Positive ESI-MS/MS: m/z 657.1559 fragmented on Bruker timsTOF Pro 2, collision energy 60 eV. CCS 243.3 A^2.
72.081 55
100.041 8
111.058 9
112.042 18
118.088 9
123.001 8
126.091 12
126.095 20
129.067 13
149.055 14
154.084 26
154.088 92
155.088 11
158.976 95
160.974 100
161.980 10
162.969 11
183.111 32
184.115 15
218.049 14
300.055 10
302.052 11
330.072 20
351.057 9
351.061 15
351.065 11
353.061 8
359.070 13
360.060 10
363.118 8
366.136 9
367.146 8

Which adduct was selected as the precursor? [2M+H]+
Which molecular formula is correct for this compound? C15H18Cl2N2O2
Annotated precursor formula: C30H37Cl4N4O4+
Functional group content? amide; lactam; benzene ring; aryl chloride
Enter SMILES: C1(C(=O)NCC(C)(C)c2c(Cl)cccc2Cl)CNC(=O)C1
What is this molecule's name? N-[2-(2,6-dichlorophenyl)-2-methylpropyl]-5-oxopyrrolidine-3-carboxamide
